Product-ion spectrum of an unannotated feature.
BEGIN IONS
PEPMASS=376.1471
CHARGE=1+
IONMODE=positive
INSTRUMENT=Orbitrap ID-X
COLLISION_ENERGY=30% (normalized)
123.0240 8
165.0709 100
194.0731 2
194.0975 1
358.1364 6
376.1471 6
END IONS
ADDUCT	[M+H]+
FORMULA	C21H23ClFNO2
SMILES	O=C(CCCN1CCC(O)(c2ccc(Cl)cc2)CC1)c1ccc(F)cc1
NAME	haloperidol
